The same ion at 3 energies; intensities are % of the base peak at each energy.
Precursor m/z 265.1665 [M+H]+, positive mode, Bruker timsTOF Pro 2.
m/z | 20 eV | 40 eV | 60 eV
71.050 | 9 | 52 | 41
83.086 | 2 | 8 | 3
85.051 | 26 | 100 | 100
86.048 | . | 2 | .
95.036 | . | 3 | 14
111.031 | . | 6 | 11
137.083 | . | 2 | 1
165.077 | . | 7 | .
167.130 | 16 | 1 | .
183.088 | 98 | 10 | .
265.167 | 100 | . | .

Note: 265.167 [C13H21N4O2+] is the top peak at low CE, replaced by 85.051 [C2H5N4+] once the energy is high.
1. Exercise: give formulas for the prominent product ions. 183.088 C7H11N4O2+; 167.130 C8H15N4+; 111.031 C3H3N4O+; 95.036 C3H3N4+; 85.051 C2H5N4+; 71.050 C4H7O+
2. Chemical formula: C13H20N4O2
3. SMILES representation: O=C(Nc1ncn(C2CCCCC2)n1)C1CCCO1
